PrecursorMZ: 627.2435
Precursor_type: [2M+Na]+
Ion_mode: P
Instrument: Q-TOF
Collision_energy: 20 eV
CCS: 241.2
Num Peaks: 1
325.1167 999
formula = C16H18N2O4
fragments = 325.1167 C16H18N2NaO4+
